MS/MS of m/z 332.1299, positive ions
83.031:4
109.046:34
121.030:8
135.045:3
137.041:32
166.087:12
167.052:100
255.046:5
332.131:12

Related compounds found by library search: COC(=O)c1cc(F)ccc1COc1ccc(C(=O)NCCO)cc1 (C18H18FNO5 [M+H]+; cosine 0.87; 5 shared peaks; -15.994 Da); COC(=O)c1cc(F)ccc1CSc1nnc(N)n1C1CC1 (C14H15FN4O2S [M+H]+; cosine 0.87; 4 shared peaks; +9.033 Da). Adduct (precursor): [M+H]+. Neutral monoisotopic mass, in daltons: 331.1220. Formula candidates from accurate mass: C13H21F4NO2S (-0.9 ppm), C18H18FNO4 (+1.9 ppm), C18H21NO3S (-4.8 ppm); 58 CHNOPSFCl formulas within 10 ppm. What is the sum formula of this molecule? C18H18FNO4. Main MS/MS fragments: 255.046 C15H8FO3+, 167.052 C9H8FO2+, 137.041 C8H6FO+, 109.046 C7H6F+. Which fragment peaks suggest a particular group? 109.046 = fluorobenzyl. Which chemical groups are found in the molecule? ester; amide; methoxy; benzene ring; aryl fluoride. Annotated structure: COC(=O)c1cc(F)ccc1COc1ccc(C(=O)N(C)C)cc1. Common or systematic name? methyl 2-{[4-(dimethylcarbamoyl)phenoxy]methyl}-5-fluorobenzoate. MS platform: Bruker timsTOF Pro 2. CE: stepped 20/40/60 eV. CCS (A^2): 179.8.
